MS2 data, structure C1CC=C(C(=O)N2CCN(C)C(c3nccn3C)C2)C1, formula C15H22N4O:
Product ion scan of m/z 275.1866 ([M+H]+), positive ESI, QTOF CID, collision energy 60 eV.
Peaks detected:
mz,intensity
65.0389,7
67.0542,25
83.0604,34
95.0494,100
97.0760,3
98.0841,17
121.0767,5
135.0915,4
136.0995,5
CCS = 162.3
